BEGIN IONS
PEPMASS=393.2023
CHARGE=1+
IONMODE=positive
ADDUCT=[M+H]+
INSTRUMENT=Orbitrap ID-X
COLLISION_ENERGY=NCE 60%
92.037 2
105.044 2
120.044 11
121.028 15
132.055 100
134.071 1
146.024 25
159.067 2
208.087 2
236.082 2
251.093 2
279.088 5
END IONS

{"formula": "C21H24N6O2", "fragments": "279.088 C15H11N4O2+, 146.024 C8H4NO2+, 132.055 C7H6N3+, 120.044 C7H6NO+", "smiles": "CCN1CCN(C(=O)c2ccc(NC(=O)c3nc(C)nc4[nH]ccc34)cc2)CC1"}
